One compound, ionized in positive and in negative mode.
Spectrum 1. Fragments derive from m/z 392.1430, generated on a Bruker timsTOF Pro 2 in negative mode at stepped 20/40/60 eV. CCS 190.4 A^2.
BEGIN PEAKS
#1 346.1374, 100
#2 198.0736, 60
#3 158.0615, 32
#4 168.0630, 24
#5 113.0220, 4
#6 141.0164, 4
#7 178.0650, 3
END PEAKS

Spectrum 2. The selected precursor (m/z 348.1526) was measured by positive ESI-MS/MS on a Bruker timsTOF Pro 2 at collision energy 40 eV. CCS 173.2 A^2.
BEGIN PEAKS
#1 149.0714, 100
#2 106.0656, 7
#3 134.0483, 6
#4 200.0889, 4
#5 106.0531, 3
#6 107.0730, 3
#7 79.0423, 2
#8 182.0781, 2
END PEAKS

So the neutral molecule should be 347.1448 from 392.1430 as [M+HCOO]-; 347.1453 from 348.1526 as [M+H]+.
What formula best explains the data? C18H19F2N3O2
Key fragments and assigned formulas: from the [M+H]+ precursor, 200.0889 C10H12F2NO+, 149.0714 C8H9N2O+, 106.0656 C7H8N+, 106.0531 C6H6N2+
Q: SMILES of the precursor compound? CC(NC(=O)N1CCOC(c2ccc(F)c(F)c2)C1)c1cccnc1
